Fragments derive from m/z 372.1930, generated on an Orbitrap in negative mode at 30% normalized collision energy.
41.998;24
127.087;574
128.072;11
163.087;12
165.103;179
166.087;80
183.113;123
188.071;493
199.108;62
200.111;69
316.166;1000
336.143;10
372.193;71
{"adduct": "[M-H]-", "neutral_mass": "373.2002", "formula": "C20H27N3O4", "fragments": "316.166 C17H22N3O3-; 199.108 C9H15N2O3-; 188.071 C11H10NO2-; 183.113 C9H15N2O2-; 166.087 C9H12NO2-; 165.103 C9H13N2O-; 127.087 C6H11N2O-", "groups": "amide; lactam; methoxy; benzene ring; piperidine", "smiles": "CCC(=O)N1CCCCC1C(=O)NC1CC(=O)N(c2cccc(OC)c2)C1"}
